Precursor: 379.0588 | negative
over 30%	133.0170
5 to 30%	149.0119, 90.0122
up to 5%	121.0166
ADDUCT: [M-H]-
CANDIDATE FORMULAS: C14H22Cl2N4S2 (-0.6 ppm), C14H15F3N2O5S (+1.8 ppm), C9H22ClN4O6PS (-6.7 ppm), C15H6F2N10O (-8.8 ppm), C11H17ClF4N4O2S (-9.5 ppm); 191 CHNOPSFCl formulas within 10 ppm
FORMULA: C14H15F3N2O5S
FRAGMENTS: 133.0170 C7H3NO2-
GROUPS: sulfonamide, benzene ring, piperidine, trifluoromethyl
SMILES: c1(=O)[nH]c2ccc(S(=O)(=O)N3CCCC(OCC(F)(F)F)C3)cc2o1
INSTRUMENT: Bruker timsTOF Pro 2
COLLISION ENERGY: 60 eV
CCS: 181.2
